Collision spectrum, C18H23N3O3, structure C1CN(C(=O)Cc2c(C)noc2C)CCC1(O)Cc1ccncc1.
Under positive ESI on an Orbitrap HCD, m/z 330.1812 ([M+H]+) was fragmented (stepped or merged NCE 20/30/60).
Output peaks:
94.065 [100][C6H8N+]  109.039 [29][C5H5N2O+]  127.050 [50]  165.102 [11][C9H13N2O+]  177.102 [10][C10H13N2O+]  183.113 [66][C9H15N2O2+]  312.171 [17][C18H22N3O2+]  330.181 [72][C18H24N3O3+]
